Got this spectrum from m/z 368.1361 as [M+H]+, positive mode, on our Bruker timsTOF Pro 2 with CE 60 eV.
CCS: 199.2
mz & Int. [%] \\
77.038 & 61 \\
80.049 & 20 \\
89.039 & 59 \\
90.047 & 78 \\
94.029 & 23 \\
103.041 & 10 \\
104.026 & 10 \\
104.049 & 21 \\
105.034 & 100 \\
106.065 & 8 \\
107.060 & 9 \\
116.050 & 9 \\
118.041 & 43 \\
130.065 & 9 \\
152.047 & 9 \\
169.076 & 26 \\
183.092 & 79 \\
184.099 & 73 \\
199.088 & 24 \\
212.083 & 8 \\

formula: C18H17N5O4
smiles: Cc1nn(Cc2ccc(C(=O)Nc3ncccc3O)cc2)c(C)c1[N+](=O)[O-]
